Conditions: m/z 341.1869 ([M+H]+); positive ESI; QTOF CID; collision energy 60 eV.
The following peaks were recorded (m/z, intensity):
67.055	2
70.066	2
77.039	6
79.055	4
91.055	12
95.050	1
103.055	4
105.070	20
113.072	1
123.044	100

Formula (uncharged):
C20H24N2O3
Structure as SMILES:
c1(C)cc(C)c(C(=O)NC2CCN(C(=O)CCc3ccccc3)C2)o1
Known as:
3,5-dimethyl-N-[1-(3-phenylpropanoyl)pyrrolidin-3-yl]furan-2-carboxamide
